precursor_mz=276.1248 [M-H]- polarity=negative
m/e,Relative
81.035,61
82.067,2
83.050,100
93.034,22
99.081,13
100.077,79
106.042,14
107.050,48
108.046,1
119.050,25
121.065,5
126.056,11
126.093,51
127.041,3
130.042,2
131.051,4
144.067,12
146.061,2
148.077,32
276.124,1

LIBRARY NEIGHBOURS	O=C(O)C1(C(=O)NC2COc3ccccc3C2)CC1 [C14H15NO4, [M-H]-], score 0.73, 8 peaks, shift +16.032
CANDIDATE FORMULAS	C8H19N7O2S (-0.1 ppm), C12H20FNO5 (-1.7 ppm), C15H19NO4 (+2.4 ppm), C10H20ClN5O2 (+5.5 ppm); 16 CHNOPSFCl formulas within 10 ppm
FORMULA	C15H19NO4
FRAGMENTS	126.093 C7H12NO-, 107.050 C7H7O-, 100.077 C5H10NO-, 83.050 C5H7O-, 81.035 C5H5O-
RDBE	7
SMILES	C(=O)(CCCCC(=O)O)NC1COc2ccccc2C1
NAME	5-[(3,4-dihydro-2H-1-benzopyran-3-yl)carbamoyl]pentanoic acid
INSTRUMENT	Bruker timsTOF Pro 2
COLLISION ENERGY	40 eV
